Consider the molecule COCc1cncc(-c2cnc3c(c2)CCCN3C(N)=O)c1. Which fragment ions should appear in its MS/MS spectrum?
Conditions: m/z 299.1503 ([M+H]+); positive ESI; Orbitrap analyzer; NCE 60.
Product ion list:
# Large [>30%]
225.1266	254.0931 [C14H12N3O2+]	256.1451 [C15H18N3O+]	208.1000 [C14H12N2+]	226.1345 [C14H16N3+]	223.1111	251.1060 [C15H13N3O+]	254.1290 [C15H16N3O+]
